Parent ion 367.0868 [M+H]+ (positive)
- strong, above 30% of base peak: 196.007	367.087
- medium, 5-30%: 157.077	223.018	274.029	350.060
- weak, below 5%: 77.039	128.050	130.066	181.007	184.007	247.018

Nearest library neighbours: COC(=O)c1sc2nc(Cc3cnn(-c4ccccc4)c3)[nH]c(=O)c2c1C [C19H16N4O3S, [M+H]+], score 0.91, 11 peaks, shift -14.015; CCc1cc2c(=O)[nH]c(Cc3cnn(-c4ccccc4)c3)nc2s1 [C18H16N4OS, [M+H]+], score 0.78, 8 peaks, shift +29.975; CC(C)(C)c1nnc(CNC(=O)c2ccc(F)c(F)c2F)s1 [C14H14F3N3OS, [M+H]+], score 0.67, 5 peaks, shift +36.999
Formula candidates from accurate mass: C26H10N2O (+0.6 ppm), C18H14N4O3S (+2.4 ppm), C10H24ClN2O6PS (+3.8 ppm); 152 CHNOPSFCl formulas within 10 ppm
Neutral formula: C18H14N4O3S
Top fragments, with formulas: 350.060 C18H12N3O3S+, 274.029 C12H8N3O3S+, 157.077 C10H9N2+, 77.039 C6H5+
Molecular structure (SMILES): Cc1c(C(=O)O)sc2nc(Cc3cnn(-c4ccccc4)c3)[nH]c(=O)c12
Instrument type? Bruker timsTOF Pro 2
Energy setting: 20/40/60 eV combined
CCS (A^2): 191.8
